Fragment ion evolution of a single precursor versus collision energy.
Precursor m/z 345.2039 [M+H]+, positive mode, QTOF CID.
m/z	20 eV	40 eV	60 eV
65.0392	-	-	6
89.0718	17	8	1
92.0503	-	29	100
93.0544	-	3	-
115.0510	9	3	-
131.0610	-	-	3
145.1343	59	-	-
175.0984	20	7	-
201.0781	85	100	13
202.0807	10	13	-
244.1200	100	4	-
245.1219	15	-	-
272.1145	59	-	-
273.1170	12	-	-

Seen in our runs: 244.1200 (C12H14N5O+) tops the low-energy scan, 92.0503 (C6H6N+) tops the high-energy scan.
- Elemental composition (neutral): C17H24N6O2
- Compound: N-tert-butyl-2-[({1-[(pyridin-2-yl)methyl]-1H-pyrazol-4-yl}carbamoyl)amino]propanamide
- Write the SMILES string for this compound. CC(NC(=O)Nc1cnn(Cc2ccccn2)c1)C(=O)NC(C)(C)C
